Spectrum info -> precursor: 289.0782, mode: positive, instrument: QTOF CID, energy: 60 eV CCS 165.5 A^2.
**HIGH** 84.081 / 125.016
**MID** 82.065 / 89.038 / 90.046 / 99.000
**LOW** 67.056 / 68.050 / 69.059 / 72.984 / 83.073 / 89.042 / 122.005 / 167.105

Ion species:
[M+H]+
Determine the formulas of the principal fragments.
125.016 C5H5N2S+, 90.046 C7H6+, 89.038 C7H5+, 84.081 C5H10N+, 82.065 C5H8N+
Elemental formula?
C12H17ClN2O2S
Sum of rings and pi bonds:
5
Which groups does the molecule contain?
secondary amine; sulfonamide; benzene ring; piperidine; aryl chloride
Which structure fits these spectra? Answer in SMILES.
Cc1cc(Cl)ccc1S(=O)(=O)NC1CCNCC1
